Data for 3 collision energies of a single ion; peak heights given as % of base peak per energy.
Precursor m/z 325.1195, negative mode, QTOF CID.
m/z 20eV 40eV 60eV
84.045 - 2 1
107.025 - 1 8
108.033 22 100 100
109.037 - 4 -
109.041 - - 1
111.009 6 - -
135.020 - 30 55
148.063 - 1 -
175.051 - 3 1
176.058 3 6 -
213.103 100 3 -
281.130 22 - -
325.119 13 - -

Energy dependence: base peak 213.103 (C13H13N2O-) at low CE -> 108.033 (C5H4N2O-) at high CE.
Adduct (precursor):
[M-H]-
Assign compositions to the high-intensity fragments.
281.130 C17H17N2O2-, 213.103 C13H13N2O-, 135.020 C6H3N2O2-, 108.033 C5H4N2O-
Molecular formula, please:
C18H18N2O4
Structure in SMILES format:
Cc1ccc(Cn2cccc(NC(=O)C3CC3C(=O)O)c2=O)cc1
Best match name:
2-({1-[(4-methylphenyl)methyl]-2-oxo-1,2-dihydropyridin-3-yl}carbamoyl)cyclopropane-1-carboxylic acid
